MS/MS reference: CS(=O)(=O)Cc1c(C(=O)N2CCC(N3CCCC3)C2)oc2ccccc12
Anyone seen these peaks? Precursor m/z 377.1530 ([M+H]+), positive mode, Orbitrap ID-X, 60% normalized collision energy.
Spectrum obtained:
70.065	8	C4H8N+
96.044	9	C5H6NO+
96.081	8	C6H10N+
110.096	27	C7H12N+
145.065	6
159.044	100	C10H7O2+
175.039	6
198.055	8	C12H8NO2+
